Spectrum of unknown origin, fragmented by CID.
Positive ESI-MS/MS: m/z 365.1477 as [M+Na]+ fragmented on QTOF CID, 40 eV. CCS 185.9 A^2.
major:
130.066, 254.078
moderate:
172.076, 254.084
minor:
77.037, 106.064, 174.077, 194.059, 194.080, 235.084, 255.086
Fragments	254.078 C13H13NNaO3+, 172.076 C11H10NO+, 130.066 C9H8N+
Formula	C19H22N2O4
Smiles	CC(=O)N1C=Cc2ccccc2C1CC(=O)NC1(C(=O)O)CCCC1
Name	1-[2-(2-acetyl-1,2-dihydroisoquinolin-1-yl)acetamido]cyclopentane-1-carboxylic acid
